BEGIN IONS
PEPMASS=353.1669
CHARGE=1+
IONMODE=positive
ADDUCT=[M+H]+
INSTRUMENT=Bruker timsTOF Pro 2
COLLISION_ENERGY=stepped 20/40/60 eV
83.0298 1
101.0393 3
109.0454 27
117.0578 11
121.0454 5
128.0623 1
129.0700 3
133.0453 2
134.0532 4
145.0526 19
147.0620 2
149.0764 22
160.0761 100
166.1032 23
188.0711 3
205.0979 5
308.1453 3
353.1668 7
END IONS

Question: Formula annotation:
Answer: C21H21FN2O2
Question: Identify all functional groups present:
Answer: amide; methoxy; benzene ring; indole; aryl fluoride
Question: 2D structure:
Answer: COc1ccc2[nH]cc(CC(=O)NCC3(c4ccccc4F)CC3)c2c1
